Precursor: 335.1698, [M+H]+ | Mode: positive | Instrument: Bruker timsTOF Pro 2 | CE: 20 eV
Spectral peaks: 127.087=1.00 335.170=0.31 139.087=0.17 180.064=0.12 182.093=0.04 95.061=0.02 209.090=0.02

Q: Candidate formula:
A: C14H21F3N4O2
Q: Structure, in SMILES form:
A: COCCn1cc(CNC(=O)N2CCCC(C(F)(F)F)C2)cn1
Q: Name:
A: N-{[1-(2-methoxyethyl)-1H-pyrazol-4-yl]methyl}-3-(trifluoromethyl)piperidine-1-carboxamide
